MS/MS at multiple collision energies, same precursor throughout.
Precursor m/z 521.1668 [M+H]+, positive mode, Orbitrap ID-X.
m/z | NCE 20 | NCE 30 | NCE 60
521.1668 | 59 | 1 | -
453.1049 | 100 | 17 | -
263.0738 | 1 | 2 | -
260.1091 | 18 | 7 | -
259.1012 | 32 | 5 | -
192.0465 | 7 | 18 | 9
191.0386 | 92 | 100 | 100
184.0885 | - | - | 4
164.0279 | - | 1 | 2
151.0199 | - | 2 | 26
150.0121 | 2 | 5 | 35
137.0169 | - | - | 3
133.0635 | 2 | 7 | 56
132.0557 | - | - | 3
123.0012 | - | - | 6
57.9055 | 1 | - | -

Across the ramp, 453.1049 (C22H21N4O3S2+) is the base peak at the low end and 191.0386 (C8H7N4S+) at the high end.
1. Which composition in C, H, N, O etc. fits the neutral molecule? C27H28N4O3S2
2. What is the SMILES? c1c(OCc2nnc(SC3CCCC3)n2-c2cccnc2)ccc(-c2ccc(S(C)(=O)=O)cc2)c1C
